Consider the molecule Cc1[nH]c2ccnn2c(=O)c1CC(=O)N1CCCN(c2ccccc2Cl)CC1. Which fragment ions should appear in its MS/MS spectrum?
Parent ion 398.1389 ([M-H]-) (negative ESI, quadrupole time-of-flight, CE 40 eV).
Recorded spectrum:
188.047 (100%) C9H6N3O2- / 160.052 (46%) C8H6N3O- / 132.046 (6%) / 398.138 (5%) C20H21ClN5O2-
